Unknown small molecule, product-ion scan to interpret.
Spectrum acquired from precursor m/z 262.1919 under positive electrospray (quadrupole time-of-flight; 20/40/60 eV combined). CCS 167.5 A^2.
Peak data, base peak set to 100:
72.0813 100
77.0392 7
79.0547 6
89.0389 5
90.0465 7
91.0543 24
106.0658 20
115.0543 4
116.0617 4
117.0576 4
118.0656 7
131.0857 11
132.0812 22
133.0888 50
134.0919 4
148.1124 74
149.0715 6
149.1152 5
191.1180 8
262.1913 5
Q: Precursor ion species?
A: [M+H]+
Q: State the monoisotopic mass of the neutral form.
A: 261.1841
Q: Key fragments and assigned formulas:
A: 191.1180 C11H15N2O+, 148.1124 C10H14N+, 133.0888 C9H11N+, 132.0812 C9H10N+, 131.0857 C10H11+, 106.0658 C7H8N+, 91.0543 C7H7+, 72.0813 C4H10N+
Q: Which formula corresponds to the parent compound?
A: C15H23N3O
Q: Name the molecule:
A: 3-cyclopropyl-3-methyl-1-({3-[(propan-2-yl)amino]phenyl}methyl)urea
Q: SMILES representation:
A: CC(C)Nc1cccc(CNC(=O)N(C)C2CC2)c1
